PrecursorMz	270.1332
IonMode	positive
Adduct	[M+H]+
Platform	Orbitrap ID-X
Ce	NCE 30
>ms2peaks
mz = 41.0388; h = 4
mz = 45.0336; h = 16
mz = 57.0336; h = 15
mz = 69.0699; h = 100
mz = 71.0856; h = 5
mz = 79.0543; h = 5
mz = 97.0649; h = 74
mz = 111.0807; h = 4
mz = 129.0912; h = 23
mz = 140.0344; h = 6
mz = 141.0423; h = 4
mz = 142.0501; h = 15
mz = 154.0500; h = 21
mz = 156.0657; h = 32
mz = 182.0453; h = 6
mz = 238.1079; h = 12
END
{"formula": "C13H19NO5", "smiles": "COC(O)(CC(C)C)C1Oc2cc(C)[nH]c(=O)c2O1"}
